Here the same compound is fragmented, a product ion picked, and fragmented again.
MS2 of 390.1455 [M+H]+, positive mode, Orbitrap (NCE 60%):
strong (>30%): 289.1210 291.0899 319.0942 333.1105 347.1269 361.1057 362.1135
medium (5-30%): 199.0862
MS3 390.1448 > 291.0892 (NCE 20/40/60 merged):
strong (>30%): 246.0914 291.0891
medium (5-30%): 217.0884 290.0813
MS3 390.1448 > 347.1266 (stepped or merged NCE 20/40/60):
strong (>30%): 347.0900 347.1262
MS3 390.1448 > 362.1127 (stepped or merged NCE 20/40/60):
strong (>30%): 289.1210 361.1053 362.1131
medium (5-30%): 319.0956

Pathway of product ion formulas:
C22H20N3O4+ -(C2H4)-> C20H16N3O4+
Predicted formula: C22H19N3O4. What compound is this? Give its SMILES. CCOc1ccc(-c2[nH]nc3nc(-c4cccc(OC)c4)cc(C(=O)O)c23)cc1.
